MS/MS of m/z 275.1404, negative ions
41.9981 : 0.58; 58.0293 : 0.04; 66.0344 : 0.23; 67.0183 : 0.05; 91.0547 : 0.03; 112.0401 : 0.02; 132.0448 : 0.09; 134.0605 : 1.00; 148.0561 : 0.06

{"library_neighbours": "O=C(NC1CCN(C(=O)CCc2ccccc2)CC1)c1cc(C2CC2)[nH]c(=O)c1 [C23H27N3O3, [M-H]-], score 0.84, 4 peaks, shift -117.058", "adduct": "[M-H]-", "formula": "C15H20N2O3", "fragments": "134.0605 C8H8NO-, 67.0183 C4H3O-, 66.0344 C4H4N-, 58.0293 C2H4NO-, 41.9981 CNO-", "smiles": "O=C(NCCC1(O)CCC1)Nc1cccc2c1CCO2", "instrument": "Orbitrap ID-X", "collision_energy": "60% (normalized)"}
